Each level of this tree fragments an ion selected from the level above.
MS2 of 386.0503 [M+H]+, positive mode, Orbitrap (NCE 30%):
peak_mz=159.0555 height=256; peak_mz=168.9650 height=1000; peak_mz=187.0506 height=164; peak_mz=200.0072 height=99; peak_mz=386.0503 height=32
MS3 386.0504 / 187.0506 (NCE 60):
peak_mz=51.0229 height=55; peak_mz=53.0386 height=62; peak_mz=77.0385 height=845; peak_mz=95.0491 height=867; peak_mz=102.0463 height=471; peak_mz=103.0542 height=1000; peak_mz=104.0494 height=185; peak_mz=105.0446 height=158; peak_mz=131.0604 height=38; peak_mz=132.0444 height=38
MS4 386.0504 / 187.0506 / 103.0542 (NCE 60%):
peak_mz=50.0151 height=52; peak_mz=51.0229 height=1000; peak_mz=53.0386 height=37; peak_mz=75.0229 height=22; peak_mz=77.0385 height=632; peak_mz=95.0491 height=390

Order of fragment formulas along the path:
C18H17BrN3O2+, minus C8H10BrN gives C10H7N2O2+, minus C2N2O2 gives C8H7+
Q: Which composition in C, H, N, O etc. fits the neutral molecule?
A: C18H16BrN3O2
Q: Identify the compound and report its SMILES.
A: c12ccccc1c(CC(=O)N(C)Cc1ccccc1Br)n[nH]c2=O
